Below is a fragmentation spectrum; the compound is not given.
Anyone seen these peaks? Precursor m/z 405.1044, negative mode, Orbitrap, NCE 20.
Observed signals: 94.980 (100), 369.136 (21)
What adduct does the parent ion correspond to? [M+Cl]-
Formula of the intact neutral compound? C20H22N2O3S
Molecular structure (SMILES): Cc1ccc(N2C(=O)N(c3cccc(C)c3C)C3CS(=O)(=O)CC32)cc1
